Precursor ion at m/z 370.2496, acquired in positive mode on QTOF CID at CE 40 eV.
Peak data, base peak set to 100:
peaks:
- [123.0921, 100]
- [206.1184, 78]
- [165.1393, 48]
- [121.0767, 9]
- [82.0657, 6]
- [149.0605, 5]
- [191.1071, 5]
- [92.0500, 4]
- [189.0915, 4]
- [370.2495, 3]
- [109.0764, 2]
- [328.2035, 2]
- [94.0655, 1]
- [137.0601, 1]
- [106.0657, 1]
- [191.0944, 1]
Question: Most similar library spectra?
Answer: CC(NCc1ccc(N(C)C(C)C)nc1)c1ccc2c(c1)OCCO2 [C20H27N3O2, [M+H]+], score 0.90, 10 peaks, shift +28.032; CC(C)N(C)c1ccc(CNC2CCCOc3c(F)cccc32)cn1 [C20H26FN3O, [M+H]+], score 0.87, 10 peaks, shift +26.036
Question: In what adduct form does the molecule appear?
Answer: [M+H]+
Question: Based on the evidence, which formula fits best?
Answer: C22H31N3O2
Question: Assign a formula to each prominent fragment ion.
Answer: 206.1184 C12H16NO2+; 165.1393 C10H17N2+; 123.0921 C7H11N2+; 121.0767 C7H9N2+; 82.0657 C5H8N+
Question: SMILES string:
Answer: n1cc(CNC(c2ccc3c(c2)OCCO3)C(C)C)ccc1N(C)C(C)C
